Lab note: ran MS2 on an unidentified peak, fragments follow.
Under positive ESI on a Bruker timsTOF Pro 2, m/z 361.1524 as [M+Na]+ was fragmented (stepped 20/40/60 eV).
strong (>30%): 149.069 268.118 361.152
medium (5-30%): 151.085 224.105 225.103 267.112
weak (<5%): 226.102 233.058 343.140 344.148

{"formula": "C20H22N2O3", "smiles": "N1(C(=O)C(Oc2ccccc2)c2ccccc2)CCCC(C(N)=O)C1"}
